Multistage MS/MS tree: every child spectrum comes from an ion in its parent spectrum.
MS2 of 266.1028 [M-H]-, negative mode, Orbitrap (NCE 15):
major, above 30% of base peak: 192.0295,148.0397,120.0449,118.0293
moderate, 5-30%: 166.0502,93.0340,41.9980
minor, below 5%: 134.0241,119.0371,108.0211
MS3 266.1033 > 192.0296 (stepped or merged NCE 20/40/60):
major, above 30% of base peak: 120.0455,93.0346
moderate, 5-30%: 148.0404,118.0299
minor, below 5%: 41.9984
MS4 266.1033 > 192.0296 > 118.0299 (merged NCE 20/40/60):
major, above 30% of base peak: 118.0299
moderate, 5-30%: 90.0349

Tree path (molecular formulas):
C13H16NO5- -(C4H10O)-> C9H6NO4- -(C2H2O3)-> C7H4NO-
Molecular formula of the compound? C13H17NO5
Any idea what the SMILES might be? CC(C)(C)OC(=O)NC(C(=O)O)c1ccc(O)cc1
